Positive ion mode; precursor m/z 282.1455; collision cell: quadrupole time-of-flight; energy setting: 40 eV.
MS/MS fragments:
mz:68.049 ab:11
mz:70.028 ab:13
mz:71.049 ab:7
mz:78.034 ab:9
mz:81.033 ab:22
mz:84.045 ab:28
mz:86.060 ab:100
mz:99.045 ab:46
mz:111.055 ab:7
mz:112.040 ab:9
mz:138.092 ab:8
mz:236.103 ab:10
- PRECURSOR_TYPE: [M+H]+
- Mass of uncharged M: 281.1376
- Deduce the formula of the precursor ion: C13H20N3O4+
- Main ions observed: 99.045 C5H7O2+; 86.060 C4H8NO+; 84.045 C4H6NO+; 81.033 C5H5O+; 70.028 C3H4NO+
- Annotation, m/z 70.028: C3H4NO+
- Which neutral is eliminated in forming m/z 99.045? C8H13N3O2
- Formula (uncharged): C13H19N3O4
- Unsaturation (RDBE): 6
- Which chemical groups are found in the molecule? amide; morpholine
- Identify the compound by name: 4-(3-ethoxycyclobutanecarbonyl)-3-(1,2,4-oxadiazol-3-yl)morpholine
- Give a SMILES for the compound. CCOC1CC(C(=O)N2CCOCC2c2ncon2)C1
